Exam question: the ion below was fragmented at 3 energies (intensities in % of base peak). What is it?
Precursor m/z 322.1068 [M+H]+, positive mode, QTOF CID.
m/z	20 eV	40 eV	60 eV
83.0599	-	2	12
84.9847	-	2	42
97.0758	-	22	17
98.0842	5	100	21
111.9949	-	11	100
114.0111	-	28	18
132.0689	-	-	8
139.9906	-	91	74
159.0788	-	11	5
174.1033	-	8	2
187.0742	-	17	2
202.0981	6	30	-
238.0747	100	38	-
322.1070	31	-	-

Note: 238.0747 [C11H13ClN3O+] is the top peak at low CE, replaced by 111.9949 [C5H3ClN+] once the energy is high.
{"fragments": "238.0747 C11H13ClN3O+, 202.0981 C11H12N3O+, 139.9906 C6H3ClNO+, 114.0111 C5H5ClN+, 111.9949 C5H3ClN+, 98.0842 C5H10N2+, 97.0758 C5H9N2+, 83.0599 C4H7N2+", "formula": "C14H16ClN5O2", "name": "4-(3-chloropyridine-4-carbonyl)-1-methyl-2-(3-methyl-1,2,4-oxadiazol-5-yl)piperazine", "smiles": "Cc1noc(C2CN(C(=O)c3ccncc3Cl)CCN2C)n1"}
